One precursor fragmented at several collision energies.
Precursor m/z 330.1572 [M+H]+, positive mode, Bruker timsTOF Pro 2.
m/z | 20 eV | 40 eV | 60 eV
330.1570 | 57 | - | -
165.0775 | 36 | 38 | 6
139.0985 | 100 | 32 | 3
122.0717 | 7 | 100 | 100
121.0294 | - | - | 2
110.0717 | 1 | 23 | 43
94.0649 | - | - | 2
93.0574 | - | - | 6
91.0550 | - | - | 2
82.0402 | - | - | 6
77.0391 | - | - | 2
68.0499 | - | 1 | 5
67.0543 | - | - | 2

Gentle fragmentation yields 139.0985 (C6H11N4+) as the main ion, while stronger fragmentation makes 122.0717 (C6H8N3+) the main ion.
Fragment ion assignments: 165.0775 C7H9N4O+, 139.0985 C6H11N4+, 122.0717 C6H8N3+, 110.0717 C5H8N3+. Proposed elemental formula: C16H19N5O3. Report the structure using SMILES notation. O=C(NCc1nnc2n1CCC2)NCC1COc2ccccc2O1. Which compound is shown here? 1-[(2,3-dihydro-1,4-benzodioxin-2-yl)methyl]-3-({5H,6H,7H-pyrrolo[2,1-c][1,2,4]triazol-3-yl}methyl)urea.
